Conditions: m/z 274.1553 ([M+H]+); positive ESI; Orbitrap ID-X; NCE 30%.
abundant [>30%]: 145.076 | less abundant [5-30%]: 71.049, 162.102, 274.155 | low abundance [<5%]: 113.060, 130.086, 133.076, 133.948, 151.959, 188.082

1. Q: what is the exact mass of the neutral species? 273.1477
2. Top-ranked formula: C15H19N3O2
3. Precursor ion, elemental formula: C15H20N3O2+
4. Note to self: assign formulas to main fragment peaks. 162.102 C9H12N3+, 145.076 C9H9N2+, 71.049 C4H7O+
5. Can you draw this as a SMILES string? O=C(CC1CCCO1)NCCc1c[nH]c2ncccc12
